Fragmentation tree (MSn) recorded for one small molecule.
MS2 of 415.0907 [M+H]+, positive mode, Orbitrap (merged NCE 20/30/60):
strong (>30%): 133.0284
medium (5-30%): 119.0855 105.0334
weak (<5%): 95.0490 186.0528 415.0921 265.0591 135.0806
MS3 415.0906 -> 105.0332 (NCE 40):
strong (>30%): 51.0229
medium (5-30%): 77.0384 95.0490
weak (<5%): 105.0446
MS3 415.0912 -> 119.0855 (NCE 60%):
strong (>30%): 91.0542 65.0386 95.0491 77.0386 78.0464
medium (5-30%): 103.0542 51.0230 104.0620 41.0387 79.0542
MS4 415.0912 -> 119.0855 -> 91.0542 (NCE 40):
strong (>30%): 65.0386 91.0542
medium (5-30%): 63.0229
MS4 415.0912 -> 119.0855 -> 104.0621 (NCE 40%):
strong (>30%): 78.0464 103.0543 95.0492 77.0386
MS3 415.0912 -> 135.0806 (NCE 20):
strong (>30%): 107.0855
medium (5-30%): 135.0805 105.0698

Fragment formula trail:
C21H14F3N2O4+ -(C14H9F3N2O3)-> C7H5O+
Molecular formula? C21H13F3N2O4. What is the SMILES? O=C1OC(OC(=O)c2cccnc2Nc2cccc(C(F)(F)F)c2)c2ccccc21. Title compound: Talniflumate.
